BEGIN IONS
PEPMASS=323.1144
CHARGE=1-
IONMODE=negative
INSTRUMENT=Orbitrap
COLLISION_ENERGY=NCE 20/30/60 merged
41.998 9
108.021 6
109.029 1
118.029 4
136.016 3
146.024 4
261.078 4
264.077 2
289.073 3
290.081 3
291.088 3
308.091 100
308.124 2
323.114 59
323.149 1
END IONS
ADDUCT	[M-H]-
FORMULA	C17H16N4O3
SMILES	COc1ccc(O)c(C(=O)NCc2ccc(-n3ccnc3)nc2)c1
